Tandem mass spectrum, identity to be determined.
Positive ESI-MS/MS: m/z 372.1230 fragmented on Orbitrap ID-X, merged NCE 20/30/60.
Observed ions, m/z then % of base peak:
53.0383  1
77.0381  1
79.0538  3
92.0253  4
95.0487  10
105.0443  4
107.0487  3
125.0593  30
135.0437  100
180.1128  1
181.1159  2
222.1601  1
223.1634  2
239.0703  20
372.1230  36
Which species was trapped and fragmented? [M+H]+. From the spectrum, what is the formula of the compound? C23H17NO4. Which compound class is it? Phenylpropanoids and polyketides > Isoflavonoids. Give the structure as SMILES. COc1cccc(C(=O)Nc2oc3ccccc3c(=O)c2-c2ccccc2)c1.
